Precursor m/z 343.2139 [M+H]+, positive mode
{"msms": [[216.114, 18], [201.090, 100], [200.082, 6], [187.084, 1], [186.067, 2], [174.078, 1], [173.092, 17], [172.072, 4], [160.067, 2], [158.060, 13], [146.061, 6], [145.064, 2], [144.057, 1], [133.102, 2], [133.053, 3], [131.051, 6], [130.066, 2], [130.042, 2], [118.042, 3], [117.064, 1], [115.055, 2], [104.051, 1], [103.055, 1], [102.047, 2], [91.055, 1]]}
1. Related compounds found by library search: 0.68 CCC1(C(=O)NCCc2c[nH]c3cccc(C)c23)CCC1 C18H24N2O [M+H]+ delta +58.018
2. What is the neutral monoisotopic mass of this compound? 342.2056
3. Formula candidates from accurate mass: C12H26N10S (+1.1 ppm), C19H26N4O2 (+3.1 ppm), C14H24F2N8 (-7.5 ppm); 32 CHNOPSFCl formulas within 10 ppm
4. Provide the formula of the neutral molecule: C19H26N4O2
5. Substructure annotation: amide, methoxy, benzene ring, pyrazole
6. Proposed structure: C(=O)(CN(C)c1cc(-c2ccccc2OC)[nH]n1)N1CCCCCC1
7. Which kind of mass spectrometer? Bruker timsTOF Pro 2
8. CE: 60 eV
9. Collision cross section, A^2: 188.3
